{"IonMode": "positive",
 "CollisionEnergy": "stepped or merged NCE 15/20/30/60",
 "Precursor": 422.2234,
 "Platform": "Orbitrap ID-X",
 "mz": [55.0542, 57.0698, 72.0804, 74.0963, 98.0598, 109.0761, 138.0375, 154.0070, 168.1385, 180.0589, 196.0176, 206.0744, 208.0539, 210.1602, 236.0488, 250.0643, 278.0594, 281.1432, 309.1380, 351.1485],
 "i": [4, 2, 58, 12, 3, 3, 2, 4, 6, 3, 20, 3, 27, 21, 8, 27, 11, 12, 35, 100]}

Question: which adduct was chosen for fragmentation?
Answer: [M+H]+
Question: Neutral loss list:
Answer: C4H9N (pyrrolidine) to 351.1485
Question: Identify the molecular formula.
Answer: C20H31N5O3S
Question: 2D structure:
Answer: CCCCNC(=O)C1CCN(c2nc(NC(C)=O)c(C(=O)N3CCCC3)s2)CC1
Question: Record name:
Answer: N-BUTYL-1-[4-ACETAMIDO-5-(PYRROLIDINE-1-CARBONYL)-1,3-THIAZOL-2-YL]PIPERIDINE-4-CARBOXAMIDE
